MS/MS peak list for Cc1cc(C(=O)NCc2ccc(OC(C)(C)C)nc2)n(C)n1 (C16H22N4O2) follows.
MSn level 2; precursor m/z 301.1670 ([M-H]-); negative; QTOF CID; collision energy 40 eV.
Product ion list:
119.0248	100	C6H3N2O-
94.0304	23	C5H4NO-
243.0894	21	C12H11N4O2-
95.0610	20	C5H7N2-
121.0408	14	C6H5N2O-
76.0193	8	C5H2N-
188.0435	5
